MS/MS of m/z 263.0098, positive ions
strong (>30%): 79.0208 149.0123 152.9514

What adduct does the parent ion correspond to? [M+Na]+. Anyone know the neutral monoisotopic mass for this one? 240.0205. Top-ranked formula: C9H8N2O4S. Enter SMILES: CS(=O)(=O)c1nc(C(=O)O)c2ccccn12. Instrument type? Orbitrap ID-X. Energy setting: NCE 30%.
